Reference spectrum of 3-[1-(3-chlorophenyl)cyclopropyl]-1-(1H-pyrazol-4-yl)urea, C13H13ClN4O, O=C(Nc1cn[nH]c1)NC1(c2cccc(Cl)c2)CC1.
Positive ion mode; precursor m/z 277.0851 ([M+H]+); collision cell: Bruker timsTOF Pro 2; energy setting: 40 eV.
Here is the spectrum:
168.057 7 | 151.032 4 | 116.062 17 | 115.054 14 | 110.035 100 | 82.040 7
CCS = 171.4
